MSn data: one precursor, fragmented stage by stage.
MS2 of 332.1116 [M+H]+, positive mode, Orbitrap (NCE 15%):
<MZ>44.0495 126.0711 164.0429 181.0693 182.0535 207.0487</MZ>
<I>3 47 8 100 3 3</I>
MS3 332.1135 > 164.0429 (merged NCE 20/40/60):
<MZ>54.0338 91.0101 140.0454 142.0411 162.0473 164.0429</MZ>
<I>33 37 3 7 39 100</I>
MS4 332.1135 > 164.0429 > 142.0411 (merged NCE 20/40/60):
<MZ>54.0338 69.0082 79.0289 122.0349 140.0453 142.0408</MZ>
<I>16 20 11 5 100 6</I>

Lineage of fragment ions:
C13H14F4N5O+ -(C8H9FN2O)-> C5H5F3N3+
Assigned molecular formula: C13H13F4N5O
Assigned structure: Cc1cccc(NC(=O)NC(C)c2nc(C(F)(F)F)n[nH]2)c1F
